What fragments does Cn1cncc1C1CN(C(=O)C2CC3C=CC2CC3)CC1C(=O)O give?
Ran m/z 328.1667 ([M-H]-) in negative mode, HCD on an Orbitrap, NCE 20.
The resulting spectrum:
over 30%: 328.1661. 5 to 30%: 150.0918.
